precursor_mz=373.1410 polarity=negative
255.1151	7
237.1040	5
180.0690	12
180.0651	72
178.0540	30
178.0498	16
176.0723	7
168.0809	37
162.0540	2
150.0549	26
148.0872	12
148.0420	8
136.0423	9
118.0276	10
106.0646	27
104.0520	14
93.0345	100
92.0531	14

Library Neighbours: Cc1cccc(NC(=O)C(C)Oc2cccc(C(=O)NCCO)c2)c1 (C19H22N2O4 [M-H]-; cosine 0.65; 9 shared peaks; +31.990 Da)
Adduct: [M+HCOO]-
Formula: C18H20N2O4
Precursor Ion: C19H21N2O6-
Fragments: 255.1151 C15H15N2O2-, 176.0723 C10H10NO2-, 148.0420 C8H6NO2-, 136.0423 C7H6NO2-, 104.0520 C7H6N-, 93.0345 C6H5O-, 92.0531 C6H6N-
Smiles: CC(Oc1cccc(C(=O)NCCO)c1)C(=O)Nc1ccccc1
Instrument: Bruker timsTOF Pro 2
Collision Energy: 60 eV
Ccs: 188.3
